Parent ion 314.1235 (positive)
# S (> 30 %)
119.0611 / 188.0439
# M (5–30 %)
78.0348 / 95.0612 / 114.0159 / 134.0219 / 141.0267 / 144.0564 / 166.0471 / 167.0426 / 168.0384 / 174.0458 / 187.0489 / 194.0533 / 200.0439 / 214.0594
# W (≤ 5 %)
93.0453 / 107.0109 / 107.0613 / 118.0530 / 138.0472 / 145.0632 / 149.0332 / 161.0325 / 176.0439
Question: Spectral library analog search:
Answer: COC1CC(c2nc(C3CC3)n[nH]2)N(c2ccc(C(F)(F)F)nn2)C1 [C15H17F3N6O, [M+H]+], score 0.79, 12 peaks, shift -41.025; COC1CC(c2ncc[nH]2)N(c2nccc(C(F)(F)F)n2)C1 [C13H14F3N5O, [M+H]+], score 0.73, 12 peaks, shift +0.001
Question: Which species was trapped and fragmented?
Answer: [M+H]+
Question: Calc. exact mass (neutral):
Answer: 313.1150
Question: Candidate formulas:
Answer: C12H21F2NO4S (+0.9 ppm), C10H16ClN9O (-1.3 ppm), C13H14F3N5O (+3.8 ppm), C9H21Cl2N7O (-7.2 ppm), C10H21ClFN5OS (+7.3 ppm); 37 CHNOPSFCl formulas within 10 ppm
Question: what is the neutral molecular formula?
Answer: C13H14F3N5O
Question: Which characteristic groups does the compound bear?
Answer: methoxy, pyrrolidine, imidazole, trifluoromethyl
Question: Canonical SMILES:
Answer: c1cnc(C2CC(OC)CN2c2ccc(C(F)(F)F)nn2)[nH]1
Question: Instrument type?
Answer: Bruker timsTOF Pro 2
Question: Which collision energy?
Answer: 60 eV
